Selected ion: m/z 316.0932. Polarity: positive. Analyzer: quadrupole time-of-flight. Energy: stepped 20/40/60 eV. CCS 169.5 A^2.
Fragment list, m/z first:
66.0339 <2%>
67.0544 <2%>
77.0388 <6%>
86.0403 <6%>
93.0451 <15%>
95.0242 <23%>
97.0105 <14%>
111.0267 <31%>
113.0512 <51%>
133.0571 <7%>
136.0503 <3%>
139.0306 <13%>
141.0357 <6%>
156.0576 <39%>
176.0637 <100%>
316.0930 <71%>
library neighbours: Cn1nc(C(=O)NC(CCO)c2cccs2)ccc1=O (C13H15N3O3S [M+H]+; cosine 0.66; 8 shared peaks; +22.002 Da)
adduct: [M+H]+
formula: C13H15F2N3O2S
smiles: O=C(NC(CCO)c1cccs1)c1ccnn1CC(F)F
